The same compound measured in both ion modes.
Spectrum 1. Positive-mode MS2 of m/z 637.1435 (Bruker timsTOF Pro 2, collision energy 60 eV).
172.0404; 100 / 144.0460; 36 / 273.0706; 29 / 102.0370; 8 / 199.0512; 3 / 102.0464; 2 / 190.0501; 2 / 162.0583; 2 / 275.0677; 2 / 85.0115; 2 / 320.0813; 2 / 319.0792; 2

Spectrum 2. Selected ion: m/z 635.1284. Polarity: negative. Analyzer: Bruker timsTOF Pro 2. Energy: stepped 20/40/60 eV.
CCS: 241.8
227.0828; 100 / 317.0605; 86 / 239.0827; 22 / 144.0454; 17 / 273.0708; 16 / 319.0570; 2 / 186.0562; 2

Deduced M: 318.0681 from 637.1435 as [2M+H]+; 318.0678 from 635.1284 as [2M-H]-.
{"formula": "C15H14N2O4S", "fragments": "from the [2M-H]- precursor, 239.0827 C14H11N2O2-; 227.0828 C13H11N2O2-; 144.0454 C9H6NO-", "smiles": "O=C(NC1(C(=O)O)CCSC1)c1cc2ccccc2c(=O)[nH]1"}
